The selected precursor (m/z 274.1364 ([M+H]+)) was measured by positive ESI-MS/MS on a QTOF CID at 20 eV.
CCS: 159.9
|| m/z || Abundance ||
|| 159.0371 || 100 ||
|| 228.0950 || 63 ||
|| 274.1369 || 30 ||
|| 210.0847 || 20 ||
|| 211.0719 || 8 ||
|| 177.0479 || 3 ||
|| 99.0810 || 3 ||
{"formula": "C12H17F2N3O2", "smiles": "n1(C(F)F)nc(C(=O)NC2CC(OCC)C2)cc1C", "name": "1-(difluoromethyl)-5-methyl-N-[(1s,3s)-3-ethoxycyclobutyl]-1H-pyrazole-3-carboxamide"}
